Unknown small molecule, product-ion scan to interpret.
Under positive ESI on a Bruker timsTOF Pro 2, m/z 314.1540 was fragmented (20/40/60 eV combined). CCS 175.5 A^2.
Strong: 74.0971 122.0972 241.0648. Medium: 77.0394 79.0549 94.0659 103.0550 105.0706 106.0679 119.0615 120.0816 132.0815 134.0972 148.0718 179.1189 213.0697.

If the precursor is [M+H]+, then M = 314.1540 - 1.0073 = 313.1467 Da.
Even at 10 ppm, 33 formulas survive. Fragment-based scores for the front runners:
C14H23N3O3S +2.3 ppm, 100%
C15H16FN7 +5.1 ppm, 92%
C16H24ClNO3 +7.2 ppm, 92%
C14H20FN3O4 +9.4 ppm, 100%
Both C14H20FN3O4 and C14H23N3O3S rationalize the MS/MS pattern to the same extent, and the correct formula is C14H23N3O3S (+2.3 ppm, RDBE 5).
Fragment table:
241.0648 C10H13N2O3S+, loss of C4H11N
179.1189 C10H15N2O+, loss of C4H9NO2S
122.0972 C8H12N+, loss of C6H12N2O3S
120.0816 C8H10N+, loss of C6H14N2O3S
119.0615 C7H7N2+, loss of C7H17NO3S
105.0706 C8H9+, loss of C6H15N3O3S
74.0971 C4H12N+, loss of C10H12N2O3S
The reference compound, CCc1cccc(NC(=O)CNS(=O)(=O)N(C)C(C)C)c1, has the formula C14H23N3O3S.
